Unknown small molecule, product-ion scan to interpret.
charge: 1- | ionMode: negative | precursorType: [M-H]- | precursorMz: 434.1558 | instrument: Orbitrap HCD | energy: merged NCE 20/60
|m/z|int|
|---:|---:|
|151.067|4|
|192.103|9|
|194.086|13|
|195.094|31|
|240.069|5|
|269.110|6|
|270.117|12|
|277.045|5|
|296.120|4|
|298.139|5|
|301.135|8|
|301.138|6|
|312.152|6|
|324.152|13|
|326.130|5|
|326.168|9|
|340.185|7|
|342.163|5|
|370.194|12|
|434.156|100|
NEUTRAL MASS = 435.1628
PRECURSOR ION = C21H25FN3O4S-
FRAGMENTS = 277.045 C13H10FN2O2S-; 240.069 C11H14NO3S-; 195.094 C10H12FN2O-
FORMULA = C21H26FN3O4S
RDBE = 10
GROUPS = amide; aniline nitrogen; sulfonamide; benzene ring; morpholine; aryl fluoride
SMILES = CCN(CC)C(=O)c1ccc(S(=O)(=O)Nc2cc(F)cc(N3CCOCC3)c2)cc1
